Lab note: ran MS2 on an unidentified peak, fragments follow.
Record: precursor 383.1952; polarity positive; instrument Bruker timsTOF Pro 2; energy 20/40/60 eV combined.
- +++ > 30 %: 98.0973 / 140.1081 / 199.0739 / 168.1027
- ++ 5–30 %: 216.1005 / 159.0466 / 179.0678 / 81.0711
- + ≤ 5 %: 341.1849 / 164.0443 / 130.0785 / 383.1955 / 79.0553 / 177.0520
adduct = [M+H]+
formula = C20H25F3N2O2
groups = amide, benzene ring, trifluoromethyl
smiles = C(CC1CCC1)(NC(C)=O)C(=O)NC1CC(c2ccc(C(F)(F)F)cc2)C1
